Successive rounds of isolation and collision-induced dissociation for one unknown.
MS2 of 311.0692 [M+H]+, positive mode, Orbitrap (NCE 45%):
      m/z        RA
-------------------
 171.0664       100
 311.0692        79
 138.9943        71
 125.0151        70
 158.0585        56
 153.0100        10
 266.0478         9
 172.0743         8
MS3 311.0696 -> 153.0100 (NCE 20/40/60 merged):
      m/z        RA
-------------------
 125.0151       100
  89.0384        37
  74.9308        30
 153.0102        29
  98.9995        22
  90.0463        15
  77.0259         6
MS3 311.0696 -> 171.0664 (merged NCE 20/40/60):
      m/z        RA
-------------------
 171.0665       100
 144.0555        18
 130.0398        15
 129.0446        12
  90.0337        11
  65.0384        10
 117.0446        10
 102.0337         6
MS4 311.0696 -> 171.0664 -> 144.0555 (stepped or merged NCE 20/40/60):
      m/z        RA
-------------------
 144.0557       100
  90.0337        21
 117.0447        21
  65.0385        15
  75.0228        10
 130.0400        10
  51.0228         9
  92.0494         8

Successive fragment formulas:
C16H12ClN4O+ -(C8H6N4)-> C8H6ClO+
C16H12ClN4O+ -(C7H5ClO)-> C9H7N4+ -(CHN)-> C8H6N3+
1. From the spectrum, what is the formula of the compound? C16H11ClN4O
2. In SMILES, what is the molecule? O=C(Cn1c2ccccc2n2ncnc12)c1ccc(Cl)cc1
